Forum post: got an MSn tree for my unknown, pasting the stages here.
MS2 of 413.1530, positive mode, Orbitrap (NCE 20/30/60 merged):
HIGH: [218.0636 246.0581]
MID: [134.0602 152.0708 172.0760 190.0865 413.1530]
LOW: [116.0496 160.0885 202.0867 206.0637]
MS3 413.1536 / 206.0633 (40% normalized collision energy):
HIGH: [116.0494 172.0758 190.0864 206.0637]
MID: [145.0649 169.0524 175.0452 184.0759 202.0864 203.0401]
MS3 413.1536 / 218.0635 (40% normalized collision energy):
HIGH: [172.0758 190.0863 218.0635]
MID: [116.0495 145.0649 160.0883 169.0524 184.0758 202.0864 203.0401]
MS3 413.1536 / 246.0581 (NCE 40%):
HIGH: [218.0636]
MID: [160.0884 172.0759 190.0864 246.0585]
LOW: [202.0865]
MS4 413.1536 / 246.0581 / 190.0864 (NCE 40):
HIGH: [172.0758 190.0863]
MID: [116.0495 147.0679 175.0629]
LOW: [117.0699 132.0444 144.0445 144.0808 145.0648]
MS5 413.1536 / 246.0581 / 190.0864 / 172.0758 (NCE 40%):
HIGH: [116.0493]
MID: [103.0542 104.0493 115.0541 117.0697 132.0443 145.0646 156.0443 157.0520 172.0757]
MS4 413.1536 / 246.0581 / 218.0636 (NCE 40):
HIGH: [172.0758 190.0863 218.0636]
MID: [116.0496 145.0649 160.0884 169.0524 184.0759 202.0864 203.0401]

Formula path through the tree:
C22H25N2O4S+, minus C11H13NO3 gives C11H12NOS+
C22H25N2O4S+, minus C10H13NO3 gives C12H12NOS+
C22H25N2O4S+, minus C9H13NO2 gives C13H12NO2S+, minus C2S gives C11H12NO2+, minus H2O gives C11H10NO+
C22H25N2O4S+, minus C9H13NO2 gives C13H12NO2S+, minus CO gives C12H12NOS+
adduct	[M+H]+
formula	C22H24N2O4S
smiles	CCOC(=O)c1c(C)[nH]c(C(=O)CSc2cc(C)c3ccc(OC)cc3n2)c1C
